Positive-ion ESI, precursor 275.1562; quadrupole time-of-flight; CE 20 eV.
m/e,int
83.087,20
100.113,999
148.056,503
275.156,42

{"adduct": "[M+H]+", "neutral_mass": "274.1481", "candidate_formulas": "C16H19FN2O (+2.9 ppm), C6H17F3N8O (+4.3 ppm), C9H16F2N8 (+8.5 ppm); 16 CHNOPSFCl formulas within 10 ppm", "formula": "C16H19FN2O", "smiles": "CC(C)C1(NC(=O)Cc2c[nH]c3cc(F)ccc23)CC1"}
